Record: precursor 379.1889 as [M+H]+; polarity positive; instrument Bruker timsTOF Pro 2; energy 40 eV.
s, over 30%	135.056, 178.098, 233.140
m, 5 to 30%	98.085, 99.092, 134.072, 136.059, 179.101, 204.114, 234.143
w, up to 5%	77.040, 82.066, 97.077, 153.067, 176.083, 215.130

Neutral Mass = 378.1804
Precursor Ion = C20H23N6O2+
Fragments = 233.140 C12H17N4O+, 178.098 C9H12N3O+, 135.056 C7H7N2O+
Diagnostic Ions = 77.040 = phenyl
Formula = C20H22N6O2
Rdbe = 13
Groups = amide; tertiary amine; benzene ring; piperazine; pyrazole
Smiles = c1(C(=O)N2CCN(Cc3nc(-c4ccccc4)no3)CC2)cc(C2CC2)[nH]n1
